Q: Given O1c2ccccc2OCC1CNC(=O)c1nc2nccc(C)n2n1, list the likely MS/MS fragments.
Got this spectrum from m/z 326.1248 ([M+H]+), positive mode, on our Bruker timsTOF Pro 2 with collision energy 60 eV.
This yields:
Tall, 30-100%:
91.0544, 93.0448, 161.0460
Medium, 5-30%:
77.0387, 79.0292, 103.0546, 106.0401, 121.0287, 135.0668, 160.0621
Short, 0-5%:
81.0336, 107.0477, 109.0285, 119.0489, 121.0648, 159.0675
Ion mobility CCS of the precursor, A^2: 167.5
